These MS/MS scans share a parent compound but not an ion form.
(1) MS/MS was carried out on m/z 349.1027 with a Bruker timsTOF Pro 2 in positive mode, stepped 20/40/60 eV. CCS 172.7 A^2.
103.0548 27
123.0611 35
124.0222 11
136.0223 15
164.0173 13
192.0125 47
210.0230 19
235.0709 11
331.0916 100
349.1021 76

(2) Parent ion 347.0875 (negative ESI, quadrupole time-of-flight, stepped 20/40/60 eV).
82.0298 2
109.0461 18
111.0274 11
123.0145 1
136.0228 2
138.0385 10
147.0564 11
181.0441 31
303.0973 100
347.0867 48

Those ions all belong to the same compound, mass 348.0954 from 349.1027 as [M+H]+; 348.0948 from 347.0875 as [M-H]-.
FORMULA	C17H17FN2O3S
FRAGMENTS	from the [M+H]+ precursor, 331.0916 C17H16FN2O2S+; 235.0709 C12H12FN2S+; 210.0230 C9H8NO3S+; 123.0611 C8H8F+; 103.0548 C8H7+
NAME	1-[2-(3-fluorophenyl)ethyl]-6-oxo-2-(1,3-thiazol-4-yl)piperidine-3-carboxylic acid
SMILES	O=C(O)C1CCC(=O)N(CCc2cccc(F)c2)C1c1cscn1
